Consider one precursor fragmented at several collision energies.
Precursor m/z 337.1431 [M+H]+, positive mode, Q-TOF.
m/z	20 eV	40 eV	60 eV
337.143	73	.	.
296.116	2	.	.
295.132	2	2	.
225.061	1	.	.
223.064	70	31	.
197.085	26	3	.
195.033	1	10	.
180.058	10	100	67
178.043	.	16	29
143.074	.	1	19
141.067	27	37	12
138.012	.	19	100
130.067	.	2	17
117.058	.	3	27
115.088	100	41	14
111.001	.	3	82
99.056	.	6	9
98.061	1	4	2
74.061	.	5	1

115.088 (C5H11N2O+) rules the low-energy spectrum, and 138.012 (C7H5ClN+) rules the high-energy one.
Question: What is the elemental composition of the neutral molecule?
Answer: C16H21ClN4O2
Question: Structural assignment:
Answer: CC(=O)NC1CN(C(=O)NC2CCN(c3ccc(Cl)cc3)C2)C1
